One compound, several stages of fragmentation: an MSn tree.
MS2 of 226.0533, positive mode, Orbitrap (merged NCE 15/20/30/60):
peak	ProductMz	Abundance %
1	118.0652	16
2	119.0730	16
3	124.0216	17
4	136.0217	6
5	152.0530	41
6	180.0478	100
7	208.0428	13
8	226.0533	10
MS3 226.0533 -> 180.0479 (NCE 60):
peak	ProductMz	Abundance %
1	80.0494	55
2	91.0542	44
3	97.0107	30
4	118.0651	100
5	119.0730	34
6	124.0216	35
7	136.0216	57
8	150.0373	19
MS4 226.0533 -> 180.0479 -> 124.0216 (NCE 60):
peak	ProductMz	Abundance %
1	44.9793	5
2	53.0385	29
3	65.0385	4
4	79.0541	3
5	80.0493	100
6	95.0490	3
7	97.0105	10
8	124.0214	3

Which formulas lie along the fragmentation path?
C10H12NO3S+ -(CH2O2)-> C9H10NOS+ -(C3H4O)-> C6H6NS+
adduct: [M+H]+
formula: C10H11NO3S
smiles: O=C(O)CN1C(=O)CCCc2sccc21
